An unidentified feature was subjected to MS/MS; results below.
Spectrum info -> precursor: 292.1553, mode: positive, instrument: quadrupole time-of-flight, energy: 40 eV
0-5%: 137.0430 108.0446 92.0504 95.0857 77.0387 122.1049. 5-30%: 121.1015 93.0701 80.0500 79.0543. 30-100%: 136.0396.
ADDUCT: [M+H]+
FORMULA: C16H21NO4
SMILES: OC(=O)c1ccc(NC(=O)CCC2CCCCC2)cc1O
